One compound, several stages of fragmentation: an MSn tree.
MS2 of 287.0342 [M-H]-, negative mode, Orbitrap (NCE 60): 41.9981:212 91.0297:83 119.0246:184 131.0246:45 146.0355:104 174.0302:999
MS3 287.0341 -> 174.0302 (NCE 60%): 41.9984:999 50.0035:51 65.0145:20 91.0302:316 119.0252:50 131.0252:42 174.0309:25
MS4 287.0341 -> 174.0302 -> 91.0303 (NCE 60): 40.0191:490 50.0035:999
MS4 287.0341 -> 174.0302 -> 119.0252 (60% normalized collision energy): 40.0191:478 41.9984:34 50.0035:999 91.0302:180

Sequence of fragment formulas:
C13H8ClN4O2- -(C5H4ClN)-> C8H4N3O2- -(C3HNO2)-> C5H3N2-
C13H8ClN4O2- -(C5H4ClN)-> C8H4N3O2- -(C2HNO)-> C6H3N2O-
1. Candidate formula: C13H9ClN4O2
2. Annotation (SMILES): O=C(Nc1ccc2[nH]c(=O)[nH]c2c1)c1ccncc1Cl
